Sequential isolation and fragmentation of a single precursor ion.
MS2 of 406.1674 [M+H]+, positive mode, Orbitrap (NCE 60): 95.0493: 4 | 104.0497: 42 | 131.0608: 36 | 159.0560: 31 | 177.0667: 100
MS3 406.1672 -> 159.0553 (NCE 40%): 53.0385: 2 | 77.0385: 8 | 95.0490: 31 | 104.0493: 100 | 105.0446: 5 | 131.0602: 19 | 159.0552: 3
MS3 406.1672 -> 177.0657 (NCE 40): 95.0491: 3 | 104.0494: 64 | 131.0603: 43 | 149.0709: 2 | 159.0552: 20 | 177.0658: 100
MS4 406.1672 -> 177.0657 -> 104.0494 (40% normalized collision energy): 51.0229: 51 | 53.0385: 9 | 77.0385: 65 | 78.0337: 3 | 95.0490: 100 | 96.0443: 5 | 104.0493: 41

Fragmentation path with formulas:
C22H21FN5O2+ -(C13H14FN3O)-> C9H7N2O+
FORMULA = C22H20FN5O2
SMILES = Cc1cc(C(=O)N2CCCC(c3nc(-c4cccc(F)c4)no3)C2)c2[nH]ncc2c1
